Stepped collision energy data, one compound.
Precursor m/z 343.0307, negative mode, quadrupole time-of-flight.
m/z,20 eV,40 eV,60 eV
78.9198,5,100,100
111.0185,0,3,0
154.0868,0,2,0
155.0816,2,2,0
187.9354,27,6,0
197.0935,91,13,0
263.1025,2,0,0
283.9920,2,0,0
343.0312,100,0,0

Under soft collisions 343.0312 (C13H16BrN2O4-) leads; under hard collisions 78.9198 (Br-) leads.
What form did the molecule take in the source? [M-H]-
Main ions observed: 197.0935 C9H13N2O3-; 187.9354 C5H3BrNO2-; 78.9198 Br-
Elemental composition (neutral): C13H17BrN2O4
Putative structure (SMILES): NC(=O)CC(NC(=O)c1ccc(Br)o1)C1CCOCC1
Putative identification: 3-[(5-bromofuran-2-yl)formamido]-3-(oxan-4-yl)propanamide
